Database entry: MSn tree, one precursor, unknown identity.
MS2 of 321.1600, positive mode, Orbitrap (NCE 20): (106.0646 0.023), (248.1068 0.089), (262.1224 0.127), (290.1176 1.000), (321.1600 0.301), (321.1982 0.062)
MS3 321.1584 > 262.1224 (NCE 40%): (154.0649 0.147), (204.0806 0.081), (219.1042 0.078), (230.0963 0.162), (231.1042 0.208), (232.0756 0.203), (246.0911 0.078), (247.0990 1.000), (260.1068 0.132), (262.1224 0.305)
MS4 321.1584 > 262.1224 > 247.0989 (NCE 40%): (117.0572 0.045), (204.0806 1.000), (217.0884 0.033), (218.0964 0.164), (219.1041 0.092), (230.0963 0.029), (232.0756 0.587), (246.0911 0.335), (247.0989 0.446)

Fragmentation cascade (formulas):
C20H21N2O2+ -(C2H5NO)-> C18H16NO+ -(CH3)-> C17H13NO+
Adduct	[M+H]+
Formula	C20H20N2O2
Smiles	c1(-c2cccc(OC)c2)[nH]c2ccccc2c1C1CCC(=O)N1C
